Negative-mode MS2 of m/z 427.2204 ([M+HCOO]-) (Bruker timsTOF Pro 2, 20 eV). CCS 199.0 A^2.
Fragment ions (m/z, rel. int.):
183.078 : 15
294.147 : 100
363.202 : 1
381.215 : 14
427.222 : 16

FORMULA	C18H30N4O5
SMILES	CC(=O)NCCNC(=O)CCC(=O)N1CCCCC1C(=O)N1CCOCC1
